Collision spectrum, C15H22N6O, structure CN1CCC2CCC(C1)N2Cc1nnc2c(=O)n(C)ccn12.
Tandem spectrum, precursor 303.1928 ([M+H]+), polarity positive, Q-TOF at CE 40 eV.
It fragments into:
153.140: 100 <C9H17N2+>
72.081: 86 <C4H10N+>
96.082: 15 <C6H10N+>
110.096: 9 <C7H12N+>
82.066: 6 <C5H8N+>
94.066: 2 <C6H8N+>
122.098: 2 <C8H12N+>
Ion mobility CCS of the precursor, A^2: 172.1
